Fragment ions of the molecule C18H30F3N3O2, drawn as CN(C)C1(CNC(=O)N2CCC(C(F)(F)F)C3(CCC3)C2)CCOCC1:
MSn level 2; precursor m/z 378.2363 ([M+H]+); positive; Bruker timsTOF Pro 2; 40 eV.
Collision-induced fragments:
strong (>30%): 97.0655 200.0886 220.0950
medium (5-30%): 135.0419 154.0478 192.1000 303.1688 333.1795
CCS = 188.8
